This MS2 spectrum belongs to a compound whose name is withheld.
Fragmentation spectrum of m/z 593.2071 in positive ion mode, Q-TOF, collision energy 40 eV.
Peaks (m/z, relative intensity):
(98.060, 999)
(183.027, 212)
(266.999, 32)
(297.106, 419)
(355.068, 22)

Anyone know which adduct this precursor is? [2M+H]+
Q: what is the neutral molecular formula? C14H17FN2O2S
Assigned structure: CSCc1cc(C(=O)NC2CC(=O)N(C)C2)ccc1F
Compound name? 4-fluoro-N-(1-methyl-5-oxopyrrolidin-3-yl)-3-[(methylsulfanyl)methyl]benzamide
